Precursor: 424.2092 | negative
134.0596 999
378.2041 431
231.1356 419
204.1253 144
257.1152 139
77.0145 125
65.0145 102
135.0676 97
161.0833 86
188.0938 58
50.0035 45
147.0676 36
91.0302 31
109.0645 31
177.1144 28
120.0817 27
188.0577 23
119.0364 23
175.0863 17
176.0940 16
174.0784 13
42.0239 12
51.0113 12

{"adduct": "[M+HCOO]-", "candidate_formulas": "C19H29N3O5 (+0.7 ppm), C12H26F5N7O (-2.4 ppm), C20H25N7O (-2.8 ppm); 22 CHNOPSFCl formulas within 5 ppm", "formula": "C20H25N7O", "smiles": "CCc1ccc(NC(=O)N2CCN(c3cnn4c(CC)nnc4c3)CC2)cc1", "name": "4-{3-ETHYL-[1,2,4]TRIAZOLO[4,3-B]PYRIDAZIN-7-YL}-N-(4-ETHYLPHENYL)PIPERAZINE-1-CARBOXAMIDE", "instrument": "Orbitrap ID-X, MSn scans merged into one pseudo-MS2", "collision_energy": "merged NCE 15/20/40/60"}
